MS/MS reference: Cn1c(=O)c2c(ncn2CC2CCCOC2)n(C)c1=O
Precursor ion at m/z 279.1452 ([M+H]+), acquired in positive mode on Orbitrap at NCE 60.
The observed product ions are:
m/z         intensidad  asignación
124.0503    100
181.0721    45          C7H9N4O2+
81.0695     40          C6H9+
79.0539     30          C6H7+
57.0332     21          C3H5O+
96.0553     17
43.0177     16          C2H3O+
55.0540     16          C4H7+
69.0444     12
41.0384     11          C3H5+
142.0610    8
69.0696     8           C5H9+
